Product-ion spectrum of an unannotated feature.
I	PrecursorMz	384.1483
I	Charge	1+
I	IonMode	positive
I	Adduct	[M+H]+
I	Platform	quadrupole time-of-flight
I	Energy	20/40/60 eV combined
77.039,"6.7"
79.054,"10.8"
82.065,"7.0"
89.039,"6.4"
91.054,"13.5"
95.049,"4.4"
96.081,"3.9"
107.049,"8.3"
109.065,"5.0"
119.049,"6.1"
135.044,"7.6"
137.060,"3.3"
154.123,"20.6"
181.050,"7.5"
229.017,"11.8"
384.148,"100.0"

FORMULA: C18H25NO6S
SMILES: COc1ccc(CC(=O)O)cc1S(=O)(=O)N1CCC2(CCOCC2)CC1
